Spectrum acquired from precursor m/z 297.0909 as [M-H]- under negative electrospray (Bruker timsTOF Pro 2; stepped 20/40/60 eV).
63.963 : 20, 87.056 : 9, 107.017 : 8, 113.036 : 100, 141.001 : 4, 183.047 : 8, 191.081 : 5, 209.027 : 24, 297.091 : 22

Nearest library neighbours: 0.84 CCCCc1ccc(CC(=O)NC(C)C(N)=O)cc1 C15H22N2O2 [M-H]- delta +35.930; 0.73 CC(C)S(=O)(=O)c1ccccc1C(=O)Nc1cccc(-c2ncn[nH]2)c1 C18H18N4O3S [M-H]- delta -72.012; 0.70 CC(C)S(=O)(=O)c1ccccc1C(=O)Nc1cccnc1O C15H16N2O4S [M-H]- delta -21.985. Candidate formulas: C13H18N2O4S (-1.9 ppm), C12H16FN4O2P (-4.4 ppm), C9H11F5N6 (+5.5 ppm), C9H20ClN4O3P (+6.8 ppm); 43 CHNOPSFCl formulas within 10 ppm. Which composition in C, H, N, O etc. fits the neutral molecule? C13H18N2O4S. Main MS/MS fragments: 209.027 C10H9O3S-; 113.036 C4H5N2O2-; 63.963 O2S-. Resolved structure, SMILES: CCCS(=O)(=O)c1ccccc1C(=O)NC(C)C(N)=O.
